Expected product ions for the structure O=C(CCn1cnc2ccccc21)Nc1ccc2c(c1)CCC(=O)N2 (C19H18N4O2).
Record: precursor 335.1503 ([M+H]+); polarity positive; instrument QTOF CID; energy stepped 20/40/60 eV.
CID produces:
S (> 30 %): m/z 133.077 [C8H9N2+] 161.072 [C9H9N2O+] 335.151 [C19H19N4O2+]
M (5–30 %): m/z 119.061 [C7H7N2+] 175.087 [C10H11N2O+] 217.098 [C12H13N2O2+]
W (≤ 5 %): m/z 106.066 [C7H8N+] 163.087 [C9H11N2O+]
